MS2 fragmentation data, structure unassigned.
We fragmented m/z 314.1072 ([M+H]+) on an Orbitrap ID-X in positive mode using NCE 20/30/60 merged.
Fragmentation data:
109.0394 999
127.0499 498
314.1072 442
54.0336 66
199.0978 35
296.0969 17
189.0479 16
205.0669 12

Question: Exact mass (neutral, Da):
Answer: 313.0997
Question: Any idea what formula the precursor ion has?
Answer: C15H16N5OS+
Question: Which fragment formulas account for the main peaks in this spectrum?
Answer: 199.0978 C11H11N4+; 109.0394 C5H5N2O+
Question: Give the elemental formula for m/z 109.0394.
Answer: C5H5N2O+
Question: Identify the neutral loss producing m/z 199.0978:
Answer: C4H5NOS
Question: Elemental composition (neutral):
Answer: C15H15N5OS
Question: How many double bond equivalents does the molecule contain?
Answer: 11
Question: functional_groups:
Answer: amide, aniline nitrogen, benzene ring, pyrazole, thiazole
Question: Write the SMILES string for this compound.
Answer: Cc1csc(Nc2ccc(NC(=O)c3ccn(C)n3)cc2)n1
